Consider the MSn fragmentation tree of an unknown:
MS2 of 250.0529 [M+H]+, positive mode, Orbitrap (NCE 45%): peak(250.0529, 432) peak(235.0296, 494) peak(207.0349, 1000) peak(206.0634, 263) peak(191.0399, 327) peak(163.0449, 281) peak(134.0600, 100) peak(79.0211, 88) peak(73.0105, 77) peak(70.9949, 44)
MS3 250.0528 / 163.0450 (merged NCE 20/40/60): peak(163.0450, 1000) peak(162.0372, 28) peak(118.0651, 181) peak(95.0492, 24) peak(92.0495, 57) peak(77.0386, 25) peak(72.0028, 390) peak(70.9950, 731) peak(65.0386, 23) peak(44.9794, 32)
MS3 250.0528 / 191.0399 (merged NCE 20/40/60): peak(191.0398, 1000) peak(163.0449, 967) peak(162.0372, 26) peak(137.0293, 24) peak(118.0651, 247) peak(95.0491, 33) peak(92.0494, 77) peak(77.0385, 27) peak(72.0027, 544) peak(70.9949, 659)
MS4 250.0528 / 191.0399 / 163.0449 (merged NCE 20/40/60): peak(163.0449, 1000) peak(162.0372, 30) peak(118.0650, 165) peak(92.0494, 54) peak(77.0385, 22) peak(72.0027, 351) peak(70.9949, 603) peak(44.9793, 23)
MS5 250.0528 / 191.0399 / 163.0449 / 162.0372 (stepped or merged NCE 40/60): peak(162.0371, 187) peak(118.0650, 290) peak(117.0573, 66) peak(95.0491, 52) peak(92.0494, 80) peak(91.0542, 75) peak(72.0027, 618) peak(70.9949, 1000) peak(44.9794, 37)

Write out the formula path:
C12H12NO3S+, minus C3H3O3 gives C9H9NS+
C12H12NO3S+, minus C2H3O2 gives C10H9NOS+, minus CO gives C9H9NS+, minus H gives C9H8NS+
- what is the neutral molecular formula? C12H11NO3S
- 2D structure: COc1ccc(-c2nc(C)c(C(=O)O)s2)cc1
